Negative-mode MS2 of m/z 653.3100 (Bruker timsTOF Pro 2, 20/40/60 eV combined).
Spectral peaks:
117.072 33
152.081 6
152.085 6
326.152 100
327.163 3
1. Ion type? [2M-H]-
2. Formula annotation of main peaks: 326.152 C18H20N3O3-, 117.072 C9H9-
3. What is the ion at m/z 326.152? C18H20N3O3-
4. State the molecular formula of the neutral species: C18H21N3O3
5. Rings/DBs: 10
6. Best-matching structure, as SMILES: CC(C)n1ccc(C(=O)N2CC(C(=O)O)C(c3ccccc3)C2)n1
